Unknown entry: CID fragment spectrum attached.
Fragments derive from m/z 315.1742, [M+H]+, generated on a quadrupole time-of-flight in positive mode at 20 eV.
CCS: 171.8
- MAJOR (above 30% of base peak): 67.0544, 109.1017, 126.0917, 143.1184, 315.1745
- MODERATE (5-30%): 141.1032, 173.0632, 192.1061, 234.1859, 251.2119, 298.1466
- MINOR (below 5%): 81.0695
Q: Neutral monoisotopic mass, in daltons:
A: 314.1664
Q: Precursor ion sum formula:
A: C15H27N2O3S+
Q: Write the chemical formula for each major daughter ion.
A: 298.1466 C15H24NO3S+, 192.1061 C8H18NO2S+, 173.0632 C8H13O2S+, 143.1184 C7H15N2O+, 141.1032 C7H13N2O+, 126.0917 C7H12NO+, 109.1017 C8H13+, 67.0544 C5H7+
Q: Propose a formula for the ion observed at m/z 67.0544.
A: C5H7+
Q: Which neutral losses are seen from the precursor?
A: H3N (ammonia) to 298.1466
Q: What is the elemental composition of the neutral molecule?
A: C15H26N2O3S
Q: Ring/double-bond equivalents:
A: 4
Q: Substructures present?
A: amide; sulfonamide; piperidine
Q: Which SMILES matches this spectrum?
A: C1(CCS(=O)(=O)N2CCC(CC(N)=O)CC2)CC1C1CC1
Q: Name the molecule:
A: rac-2-(1-{2-[(1R,2R)-[1,1'-bi(cyclopropane)]-2-yl]ethanesulfonyl}piperidin-4-yl)acetamide
